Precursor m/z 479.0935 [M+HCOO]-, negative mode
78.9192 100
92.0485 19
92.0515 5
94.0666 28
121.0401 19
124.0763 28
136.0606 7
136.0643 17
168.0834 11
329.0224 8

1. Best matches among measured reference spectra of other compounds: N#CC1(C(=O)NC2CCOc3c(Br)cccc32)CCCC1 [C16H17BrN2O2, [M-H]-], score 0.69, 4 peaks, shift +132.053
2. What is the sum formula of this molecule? C19H23BrN4O3
3. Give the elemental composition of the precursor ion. C20H24BrN4O5-
4. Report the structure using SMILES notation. CC1(Cn2cc(C(=O)NC3(c4cccc(Br)c4)CCOCC3)nn2)COC1
5. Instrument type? Bruker timsTOF Pro 2
6. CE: 60 eV
7. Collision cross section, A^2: 208.0
